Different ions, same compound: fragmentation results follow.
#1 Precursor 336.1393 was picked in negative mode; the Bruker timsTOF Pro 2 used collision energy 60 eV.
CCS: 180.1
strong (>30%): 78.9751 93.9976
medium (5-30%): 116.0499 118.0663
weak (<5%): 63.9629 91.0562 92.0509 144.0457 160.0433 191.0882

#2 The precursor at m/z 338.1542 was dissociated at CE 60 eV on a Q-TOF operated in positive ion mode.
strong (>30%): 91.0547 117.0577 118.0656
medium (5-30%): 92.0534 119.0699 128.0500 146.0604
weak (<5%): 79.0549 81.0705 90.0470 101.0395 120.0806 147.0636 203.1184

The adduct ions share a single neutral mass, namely 337.1466 from 336.1393 as [M-H]-; 337.1469 from 338.1542 as [M+H]+.
{"formula": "C16H23N3O3S", "fragments": "from the [M-H]- precursor, 118.0663 C8H8N-, 116.0499 C8H6N-, 93.9976 CH4NO2S-, 78.9751 HNO2S-", "smiles": "CS(=O)(=O)NC1CCCC1CNC(=O)C1CC1c1cccnc1"}
